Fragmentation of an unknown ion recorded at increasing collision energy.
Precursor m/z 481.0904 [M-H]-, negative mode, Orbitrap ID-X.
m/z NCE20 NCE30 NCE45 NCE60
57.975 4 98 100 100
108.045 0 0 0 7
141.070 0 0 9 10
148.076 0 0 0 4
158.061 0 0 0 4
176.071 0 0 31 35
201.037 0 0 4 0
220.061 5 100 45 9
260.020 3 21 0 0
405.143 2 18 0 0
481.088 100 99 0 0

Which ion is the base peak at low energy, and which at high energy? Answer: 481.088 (C24H21N2O5S2-) and 57.975 (CNS-), respectively.
{"fragments": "260.020 C13H10NOS2-; 220.061 C11H10NO4-; 176.071 C10H10NO2-; 57.975 CNS-", "formula": "C24H22N2O5S2", "smiles": "CC(=Cc1ccccc1)C=C1SC(=S)N(CCCC(=O)Nc2ccc(C(=O)O)c(O)c2)C1=O"}
